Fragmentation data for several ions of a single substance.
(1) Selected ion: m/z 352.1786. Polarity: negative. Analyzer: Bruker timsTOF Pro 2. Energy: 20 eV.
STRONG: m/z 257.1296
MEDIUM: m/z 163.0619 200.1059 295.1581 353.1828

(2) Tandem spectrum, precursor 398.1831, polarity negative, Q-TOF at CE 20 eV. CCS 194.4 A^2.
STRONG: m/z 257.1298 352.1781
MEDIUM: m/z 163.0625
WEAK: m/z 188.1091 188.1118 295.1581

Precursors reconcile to 353.1859 from 352.1786 as [M-H]-; 353.1849 from 398.1831 as [M+HCOO]-.
formula	C19H23N5O2
fragments	from the [M+HCOO]- precursor, 352.1781 C19H22N5O2-, 257.1298 C15H17N2O2-, 163.0625 C7H7N4O-
smiles	CNC(=O)C1Cn2c(C)nnc2CN1C(=O)c1ccc2c(c1)CCCC2
